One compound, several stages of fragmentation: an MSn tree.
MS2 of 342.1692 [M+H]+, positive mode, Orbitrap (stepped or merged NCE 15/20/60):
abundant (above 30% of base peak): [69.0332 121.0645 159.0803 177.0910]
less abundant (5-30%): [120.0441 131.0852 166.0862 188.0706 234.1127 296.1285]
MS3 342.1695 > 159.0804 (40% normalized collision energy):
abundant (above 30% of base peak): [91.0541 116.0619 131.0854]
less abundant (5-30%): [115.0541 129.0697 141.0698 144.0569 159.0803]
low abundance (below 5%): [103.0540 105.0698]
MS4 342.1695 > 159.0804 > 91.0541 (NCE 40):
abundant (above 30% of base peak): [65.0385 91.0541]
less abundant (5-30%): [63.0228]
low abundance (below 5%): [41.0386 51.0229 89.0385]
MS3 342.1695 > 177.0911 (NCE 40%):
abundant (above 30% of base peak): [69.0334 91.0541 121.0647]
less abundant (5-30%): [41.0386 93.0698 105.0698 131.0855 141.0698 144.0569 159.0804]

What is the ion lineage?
C20H24NO4+ -(C9H13NO3)-> C11H11O+ -(C4H4O)-> C7H7+
C20H24NO4+ -(C9H11NO2)-> C11H13O2+
1. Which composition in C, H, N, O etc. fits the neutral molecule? C20H23NO4
2. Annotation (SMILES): CCOC(=O)c1ccccc1NC(=O)CCCOc1ccccc1C
3. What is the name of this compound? ethyl 2-{[4-(2-methylphenoxy)butanoyl]amino}benzoate
